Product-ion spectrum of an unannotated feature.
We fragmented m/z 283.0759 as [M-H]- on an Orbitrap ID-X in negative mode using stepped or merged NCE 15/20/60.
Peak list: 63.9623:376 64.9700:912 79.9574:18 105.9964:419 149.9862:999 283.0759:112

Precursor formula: C12H15N2O4S-
Deduce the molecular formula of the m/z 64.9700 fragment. HO2S-
Mass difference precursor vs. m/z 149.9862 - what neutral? C9H11N
Give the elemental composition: C12H16N2O4S
Ring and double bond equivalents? 6
What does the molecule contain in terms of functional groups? carboxylic acid; sulfonamide; benzene ring
Structure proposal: CC(NS(=O)(=O)N1CCc2ccccc2C1)C(=O)O
